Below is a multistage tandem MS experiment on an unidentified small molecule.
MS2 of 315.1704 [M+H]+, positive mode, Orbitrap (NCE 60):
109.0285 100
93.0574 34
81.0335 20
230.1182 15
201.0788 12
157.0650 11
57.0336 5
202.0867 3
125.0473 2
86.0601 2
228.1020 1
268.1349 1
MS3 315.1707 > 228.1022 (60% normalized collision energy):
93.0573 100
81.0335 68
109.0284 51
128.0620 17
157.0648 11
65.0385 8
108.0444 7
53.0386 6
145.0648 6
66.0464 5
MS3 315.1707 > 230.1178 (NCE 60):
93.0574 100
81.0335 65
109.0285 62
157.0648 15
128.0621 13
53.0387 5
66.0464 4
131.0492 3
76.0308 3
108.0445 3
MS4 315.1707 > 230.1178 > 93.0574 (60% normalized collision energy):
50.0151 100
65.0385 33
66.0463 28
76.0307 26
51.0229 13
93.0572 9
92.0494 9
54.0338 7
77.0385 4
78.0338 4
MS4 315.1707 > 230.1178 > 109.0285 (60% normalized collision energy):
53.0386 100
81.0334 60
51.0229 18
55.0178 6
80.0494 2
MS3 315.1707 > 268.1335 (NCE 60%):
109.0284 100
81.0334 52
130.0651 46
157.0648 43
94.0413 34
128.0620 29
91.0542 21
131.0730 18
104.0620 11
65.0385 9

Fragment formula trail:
C18H23N2O3+ -(C4H9NO)-> C14H14NO2+
C18H23N2O3+ -(C4H7NO)-> C14H16NO2+ -(C8H9O2)-> C6H7N+
C18H23N2O3+ -(C4H7NO)-> C14H16NO2+ -(C8H11N)-> C6H5O2+
C18H23N2O3+ -(CH5NO)-> C17H18NO2+
1. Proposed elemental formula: C18H22N2O3
2. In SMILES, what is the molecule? c1cc(NC(=O)C(C)CN)ccc1Oc1ccc(OCC)cc1
